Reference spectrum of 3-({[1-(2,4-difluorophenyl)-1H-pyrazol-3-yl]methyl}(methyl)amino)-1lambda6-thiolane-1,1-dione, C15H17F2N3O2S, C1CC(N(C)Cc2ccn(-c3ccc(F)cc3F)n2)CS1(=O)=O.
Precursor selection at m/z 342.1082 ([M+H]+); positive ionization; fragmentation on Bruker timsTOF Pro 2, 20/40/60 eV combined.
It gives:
#1 113.0207 : 2 C6H3F2+
#2 126.0320 : 2
#3 140.0316 : 7
#4 146.0410 : 3
#5 153.0393 : 13
#6 164.0338 : 2
#7 166.0473 : 9
#8 173.0519 : 3
#9 193.0582 : 100 C10H7F2N2+
#10 342.1085 : 9 C15H18F2N3O2S+
